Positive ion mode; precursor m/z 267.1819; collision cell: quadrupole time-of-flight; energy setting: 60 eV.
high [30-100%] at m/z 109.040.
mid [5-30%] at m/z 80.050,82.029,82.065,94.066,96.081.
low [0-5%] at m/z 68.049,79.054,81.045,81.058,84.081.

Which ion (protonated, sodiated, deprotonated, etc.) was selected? [M+H]+. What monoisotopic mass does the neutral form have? 266.1743. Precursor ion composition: C13H23N4O2+. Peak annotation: 109.040 C5H5N2O+, 96.081 C6H10N+, 94.066 C6H8N+, 82.065 C5H8N+, 80.050 C5H6N+. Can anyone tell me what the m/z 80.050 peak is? C5H6N+. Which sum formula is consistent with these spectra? C13H22N4O2. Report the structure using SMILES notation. COC1CC(CN(C)C(=O)c2cnn(C)c2)N(C)C1.
